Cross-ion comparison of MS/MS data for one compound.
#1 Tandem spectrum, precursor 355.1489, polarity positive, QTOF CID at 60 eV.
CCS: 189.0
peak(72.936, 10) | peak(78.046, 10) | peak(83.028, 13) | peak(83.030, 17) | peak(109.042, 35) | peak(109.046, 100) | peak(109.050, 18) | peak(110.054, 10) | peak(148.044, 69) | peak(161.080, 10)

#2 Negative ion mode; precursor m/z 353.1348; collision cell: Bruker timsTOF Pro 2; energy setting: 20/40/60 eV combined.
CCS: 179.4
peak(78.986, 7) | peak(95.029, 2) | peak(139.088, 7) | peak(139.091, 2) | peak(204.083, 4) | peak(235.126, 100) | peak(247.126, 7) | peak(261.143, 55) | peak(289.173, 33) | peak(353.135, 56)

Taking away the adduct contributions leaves 354.1416 from 355.1489 as [M+H]+, 354.1421 from 353.1348 as [M-H]-.
MolecularFormula: C17H23FN2O3S. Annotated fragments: from the [M+H]+ precursor, 148.044 C5H10NO2S+; 110.054 C7H7F+; 109.046 C7H6F+; 78.046 C6H6+. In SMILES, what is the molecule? O=C(CN1CCS(=O)(=O)CC1)NC1(c2ccc(F)cc2)CCCC1.
